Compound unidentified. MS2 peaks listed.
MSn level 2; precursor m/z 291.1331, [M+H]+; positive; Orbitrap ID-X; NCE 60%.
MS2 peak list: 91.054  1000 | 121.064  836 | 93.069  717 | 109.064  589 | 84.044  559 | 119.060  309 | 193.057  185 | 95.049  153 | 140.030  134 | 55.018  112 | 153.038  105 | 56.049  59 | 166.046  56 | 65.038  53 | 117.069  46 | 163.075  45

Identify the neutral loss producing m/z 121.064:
C7H10N2O3
Best-fit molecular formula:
C15H18N2O4
rdbe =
8
2D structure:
Cc1ccc(OCCC(=O)NC2CCC(=O)NC2=O)cc1
